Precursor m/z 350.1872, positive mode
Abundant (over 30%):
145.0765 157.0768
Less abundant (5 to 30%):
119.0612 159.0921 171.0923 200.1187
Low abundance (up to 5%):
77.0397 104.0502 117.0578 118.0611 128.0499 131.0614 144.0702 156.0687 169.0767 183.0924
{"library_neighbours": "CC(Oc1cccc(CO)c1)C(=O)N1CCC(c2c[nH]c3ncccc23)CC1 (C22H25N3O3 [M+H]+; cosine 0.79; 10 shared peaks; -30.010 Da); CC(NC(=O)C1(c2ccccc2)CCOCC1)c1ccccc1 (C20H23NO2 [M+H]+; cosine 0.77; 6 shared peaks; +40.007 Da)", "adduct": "[M+H]+", "neutral_mass": "349.1790", "candidate_formulas": "C21H23N3O2 (+2.6 ppm), C18H27N3O2S (-7.1 ppm), C19H22F3N3 (+9.6 ppm); 38 CHNOPSFCl formulas within 10 ppm", "formula": "C21H23N3O2", "precursor_ion": "C21H24N3O2+", "groups": "amide; benzene ring; pyridine; piperidine", "name": "2-phenoxy-1-(4-{1H-pyrrolo[2,3-b]pyridin-3-yl}piperidin-1-yl)propan-1-one", "smiles": "CC(Oc1ccccc1)C(=O)N1CCC(c2c[nH]c3ncccc23)CC1", "instrument": "Bruker timsTOF Pro 2", "collision_energy": "60 eV", "ccs": "184.3"}
